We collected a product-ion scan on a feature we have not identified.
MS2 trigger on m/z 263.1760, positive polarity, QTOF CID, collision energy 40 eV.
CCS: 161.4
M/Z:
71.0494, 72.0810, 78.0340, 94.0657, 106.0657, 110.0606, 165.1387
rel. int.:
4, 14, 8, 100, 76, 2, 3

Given [M+H]+, one obtains M = 263.1760 - 1.0073 = 262.1687 Da.
There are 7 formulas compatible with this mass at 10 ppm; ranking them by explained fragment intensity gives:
C15H22N2O2 +2.3 ppm, 100%
C8H19FN8O +8.2 ppm, 59%
C8H22N8S -0.3 ppm, 58%
The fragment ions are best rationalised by C15H22N2O2 (delta +2.3 ppm, RDBE 6).
Interpretation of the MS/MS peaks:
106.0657 C7H8N+, loss of C8H15NO2
94.0657 C6H8N+, loss of C9H15NO2
78.0340 C5H4N+, loss of C10H19NO2
72.0810 C4H10N+, loss of C11H13NO2
71.0494 C4H7O+, loss of C11H16N2O
Substructure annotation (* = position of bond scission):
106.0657 *CCc1ccccn1
94.0657 *Cc1ccccn1
78.0340 *c1ccccn1
72.0810 *CN(*)CCC
Everything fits CCCN(CCc1ccccn1)C(=O)C1(O)CCC1, a C15H22N2O2 molecule.
